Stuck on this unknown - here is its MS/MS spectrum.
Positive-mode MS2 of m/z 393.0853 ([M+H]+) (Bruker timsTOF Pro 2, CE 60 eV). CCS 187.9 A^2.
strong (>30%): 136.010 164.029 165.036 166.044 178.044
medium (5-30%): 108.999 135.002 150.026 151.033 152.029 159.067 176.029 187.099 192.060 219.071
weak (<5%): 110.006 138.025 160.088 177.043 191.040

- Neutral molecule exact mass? 392.0777
- Deduce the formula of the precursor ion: C17H18FN4O2S2+
- What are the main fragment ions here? 166.044 C7H8N3S+
- Calculated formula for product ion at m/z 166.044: C7H8N3S+
- Product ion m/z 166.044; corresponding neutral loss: C10H10FNO2S
- What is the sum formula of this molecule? C17H17FN4O2S2
- Index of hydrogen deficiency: 11
- Which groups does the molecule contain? aniline nitrogen; sulfonamide; benzene ring; piperazine; thiophene; pyrimidine; aryl fluoride
- Enter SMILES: Cc1ccc(S(=O)(=O)N2CCN(c3ncnc4ccsc34)CC2)cc1F
- Library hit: 1-(3-fluoro-4-methylbenzenesulfonyl)-4-{thieno[3,2-d]pyrimidin-4-yl}piperazine
